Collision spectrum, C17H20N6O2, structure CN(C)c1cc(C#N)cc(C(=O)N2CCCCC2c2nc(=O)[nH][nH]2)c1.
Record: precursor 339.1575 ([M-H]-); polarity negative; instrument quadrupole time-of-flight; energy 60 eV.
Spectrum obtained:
    peak 88.0192 / 10
    peak 94.0658 / 5 (C6H8N-)
    peak 115.0295 / 100 (C7H3N2-)
    peak 129.0460 / 23 (C8H5N2-)
    peak 130.0546 / 15 (C8H6N2-)
    peak 137.0595 / 5
    peak 145.0782 / 89 (C9H9N2-)
Collision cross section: 183.9
